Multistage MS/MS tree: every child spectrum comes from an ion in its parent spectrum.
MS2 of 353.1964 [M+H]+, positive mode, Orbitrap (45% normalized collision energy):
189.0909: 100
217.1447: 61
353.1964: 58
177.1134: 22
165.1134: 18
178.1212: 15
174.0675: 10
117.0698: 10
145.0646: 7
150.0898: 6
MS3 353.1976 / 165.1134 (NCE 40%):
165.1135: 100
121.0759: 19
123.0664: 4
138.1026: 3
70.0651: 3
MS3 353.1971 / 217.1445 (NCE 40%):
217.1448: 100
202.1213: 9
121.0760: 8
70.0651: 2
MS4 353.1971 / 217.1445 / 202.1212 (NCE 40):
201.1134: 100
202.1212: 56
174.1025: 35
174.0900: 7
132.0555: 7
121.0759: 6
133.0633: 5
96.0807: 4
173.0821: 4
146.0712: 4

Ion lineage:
C20H25N4O2+, minus C12H12O2 gives C8H13N4+
C20H25N4O2+, minus C8H8O2 gives C12H17N4+, minus CH3 gives C11H14N4+
{"formula": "C20H24N4O2", "smiles": "C1CCC(c2ccc3c(c2)OCCO3)N1c1cc(N2CCCC2)ncn1"}
